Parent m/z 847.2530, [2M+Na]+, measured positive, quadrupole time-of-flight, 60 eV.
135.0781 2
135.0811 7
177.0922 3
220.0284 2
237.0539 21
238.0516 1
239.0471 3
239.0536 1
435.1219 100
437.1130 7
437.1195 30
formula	C21H21ClN4O3
precursor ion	C42H42Cl2N8NaO6+
fragments	237.0539 C10H10ClN4O+, 177.0922 C11H13O2+, 135.0811 C9H11O+
smiles	COC(=O)CC(NC(=O)c1nc(C)n(-c2ccc(Cl)cc2)n1)c1ccc(C)cc1
